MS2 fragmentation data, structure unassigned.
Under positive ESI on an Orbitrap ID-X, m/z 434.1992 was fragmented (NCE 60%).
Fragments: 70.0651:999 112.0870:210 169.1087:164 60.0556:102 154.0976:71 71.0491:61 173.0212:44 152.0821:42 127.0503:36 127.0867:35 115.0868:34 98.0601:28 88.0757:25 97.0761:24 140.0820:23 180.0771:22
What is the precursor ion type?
[M+H]+
Anyone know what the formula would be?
C15H27N7O8
Can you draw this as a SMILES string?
NC(N)=NCCCC(N)C(=O)NCC(=O)NC(CC(=O)O)C(=O)NC(CO)C(=O)O
Name:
Arg-gly-asp-ser
